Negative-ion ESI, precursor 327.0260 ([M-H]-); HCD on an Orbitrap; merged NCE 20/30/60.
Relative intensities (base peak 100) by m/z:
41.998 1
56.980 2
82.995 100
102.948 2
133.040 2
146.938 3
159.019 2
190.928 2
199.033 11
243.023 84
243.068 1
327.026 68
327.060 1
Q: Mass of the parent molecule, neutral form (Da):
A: 328.0340
Q: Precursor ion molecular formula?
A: C16H11N2O2S2-
Q: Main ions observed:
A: 243.023 C12H7N2O2S-, 199.033 C11H7N2S-, 82.995 C4H3S-
Q: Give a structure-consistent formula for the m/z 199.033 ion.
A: C11H7N2S-
Q: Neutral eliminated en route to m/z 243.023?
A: C4H4S
Q: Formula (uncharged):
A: C16H12N2O2S2
Q: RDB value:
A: 12
Q: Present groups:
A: amide; benzene ring; thiophene
Q: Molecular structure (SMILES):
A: O=C(Nc1ccccc1NC(=O)c1cccs1)c1cccs1
